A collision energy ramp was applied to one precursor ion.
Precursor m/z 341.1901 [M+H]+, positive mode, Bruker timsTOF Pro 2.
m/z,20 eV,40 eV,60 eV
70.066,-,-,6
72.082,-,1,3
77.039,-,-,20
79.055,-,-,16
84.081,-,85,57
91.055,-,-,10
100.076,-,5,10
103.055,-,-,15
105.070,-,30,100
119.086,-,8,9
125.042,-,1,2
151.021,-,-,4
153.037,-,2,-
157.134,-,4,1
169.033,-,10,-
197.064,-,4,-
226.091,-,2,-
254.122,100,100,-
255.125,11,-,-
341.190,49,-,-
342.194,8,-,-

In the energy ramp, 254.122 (C13H20NO2S+) starts as the base peak and 105.070 (C8H9+) ends as it.
MS2 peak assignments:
254.122 C13H20NO2S+, 105.070 C8H9+, 103.055 C8H7+, 100.076 C5H10NO+, 84.081 C5H10N+, 77.039 C6H5+
Molecular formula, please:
C17H28N2O3S
Propose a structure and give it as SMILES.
CCN(CCS(=O)(=O)c1cc(C)ccc1C)CC(=O)NC(C)C
